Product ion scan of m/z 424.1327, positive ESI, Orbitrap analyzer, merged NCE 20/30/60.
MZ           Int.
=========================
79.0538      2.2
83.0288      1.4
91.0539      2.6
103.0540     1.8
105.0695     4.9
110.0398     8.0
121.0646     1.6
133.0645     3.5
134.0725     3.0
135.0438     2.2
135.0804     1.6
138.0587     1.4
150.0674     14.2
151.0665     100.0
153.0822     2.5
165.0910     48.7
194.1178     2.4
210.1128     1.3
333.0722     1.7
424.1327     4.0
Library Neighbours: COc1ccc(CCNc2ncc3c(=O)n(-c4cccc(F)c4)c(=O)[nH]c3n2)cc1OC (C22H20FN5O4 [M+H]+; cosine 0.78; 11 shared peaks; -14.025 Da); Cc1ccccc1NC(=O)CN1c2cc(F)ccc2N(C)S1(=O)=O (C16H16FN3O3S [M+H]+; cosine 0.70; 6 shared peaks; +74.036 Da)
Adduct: [M+H]+
Candidate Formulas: C12H25ClF3N7S2 (+0.2 ppm), C19H22FN3O5S (-2.4 ppm), C13H30ClN3O6S2 (-2.4 ppm), C19H28ClF2NOS2 (-3.5 ppm); 101 CHNOPSFCl formulas within 5 ppm
Formula: C19H22FN3O5S
Diagnostic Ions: 91.0539 = benzyl/tropylium
Groups: amide; methoxy; aniline nitrogen; sulfonamide; benzene ring; aryl fluoride
Smiles: COc1ccc(CCNC(=O)CN2c3cc(F)ccc3N(C)S2(=O)=O)cc1OC
